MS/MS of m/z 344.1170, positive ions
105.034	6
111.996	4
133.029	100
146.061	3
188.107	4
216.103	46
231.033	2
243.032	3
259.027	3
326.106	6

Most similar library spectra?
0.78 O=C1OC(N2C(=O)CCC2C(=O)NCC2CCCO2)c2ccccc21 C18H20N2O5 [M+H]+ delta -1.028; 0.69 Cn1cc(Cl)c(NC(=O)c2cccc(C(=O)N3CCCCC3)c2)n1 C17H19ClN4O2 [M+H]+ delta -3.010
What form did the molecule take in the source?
[M+H]+
Molecule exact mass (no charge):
343.1088
Neutral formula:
C18H18ClN3O2
Deduce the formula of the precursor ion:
C18H19ClN3O2+
Assigned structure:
C1CCN(C(=O)c2cccc(C(=O)Nc3ncccc3Cl)c2)CC1
Instrument:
Bruker timsTOF Pro 2
Which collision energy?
40 eV
Collision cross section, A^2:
186.2
